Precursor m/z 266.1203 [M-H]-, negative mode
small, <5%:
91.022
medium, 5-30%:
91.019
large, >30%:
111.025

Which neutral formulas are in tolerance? C14H18FNO3 (+1.9 ppm), C9H19ClFN5O (+5.1 ppm), C7H21N7S2 (-9.0 ppm); 16 CHNOPSFCl formulas within 10 ppm. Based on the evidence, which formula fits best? C14H18FNO3. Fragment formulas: 111.025 C6H4FO-; 91.019 C6H3O-. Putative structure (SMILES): CC(C(=O)O)N1CCC(Oc2ccc(F)cc2)CC1. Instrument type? Bruker timsTOF Pro 2. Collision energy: 60 eV. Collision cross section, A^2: 170.4.
